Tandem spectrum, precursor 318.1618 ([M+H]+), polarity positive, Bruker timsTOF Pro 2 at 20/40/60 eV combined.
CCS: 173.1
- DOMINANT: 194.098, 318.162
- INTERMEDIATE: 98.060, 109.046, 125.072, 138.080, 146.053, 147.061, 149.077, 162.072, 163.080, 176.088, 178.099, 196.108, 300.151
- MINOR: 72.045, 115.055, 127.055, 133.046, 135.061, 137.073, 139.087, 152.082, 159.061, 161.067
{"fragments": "194.098 C11H13FNO+, 163.080 C10H10FN+, 162.072 C10H9FN+, 147.061 C10H8F+, 109.046 C7H6F+", "formula": "C17H20FN3O2", "rdbe": "9", "smiles": "CCc1cc(O)nc(CN2CC(O)CC2c2cccc(F)c2)n1", "name": "6-ethyl-2-{[2-(3-fluorophenyl)-4-hydroxypyrrolidin-1-yl]methyl}pyrimidin-4-ol"}
